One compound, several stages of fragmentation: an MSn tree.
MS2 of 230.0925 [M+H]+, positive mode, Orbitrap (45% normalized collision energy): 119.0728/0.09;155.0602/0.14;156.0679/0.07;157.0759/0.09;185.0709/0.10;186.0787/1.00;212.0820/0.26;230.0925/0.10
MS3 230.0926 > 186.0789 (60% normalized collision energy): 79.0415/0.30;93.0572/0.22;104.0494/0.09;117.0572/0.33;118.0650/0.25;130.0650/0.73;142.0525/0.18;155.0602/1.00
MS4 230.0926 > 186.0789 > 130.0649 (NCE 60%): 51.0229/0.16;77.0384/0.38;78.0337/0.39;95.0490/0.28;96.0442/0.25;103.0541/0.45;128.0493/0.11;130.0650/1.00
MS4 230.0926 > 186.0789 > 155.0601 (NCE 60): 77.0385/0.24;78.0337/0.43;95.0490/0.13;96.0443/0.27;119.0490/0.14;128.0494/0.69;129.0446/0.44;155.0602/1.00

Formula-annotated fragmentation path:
C12H12N3O2+ -(CH2NO)-> C11H10N2O+ -(CH3O)-> C10H7N2+
formula	C12H11N3O2
class	Organoheterocyclic compounds > Pyridines and derivatives
name	(E)-4-Methoxy(2,2'-bipyridine)-6-carboxaldehyde oxime
smiles	COc1cc(C=NO)nc(-c2ccccn2)c1
reported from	Actinoalloteichus cyanogriseus
